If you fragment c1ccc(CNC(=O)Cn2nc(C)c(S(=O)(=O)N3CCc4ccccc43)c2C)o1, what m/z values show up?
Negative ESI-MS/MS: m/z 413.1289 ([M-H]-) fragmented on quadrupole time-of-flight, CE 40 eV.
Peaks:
107.0622=29 "C6H7N2-"
108.0700=49 "C6H8N2-"
109.0776=41 "C6H9N2-"
158.0155=19 "C5H6N2O2S-"
171.0236=70 "C6H7N2O2S-"
172.0312=100 "C6H8N2O2S-"
173.0393=83 "C6H9N2O2S-"
290.0983=89 "C14H16N3O2S-"
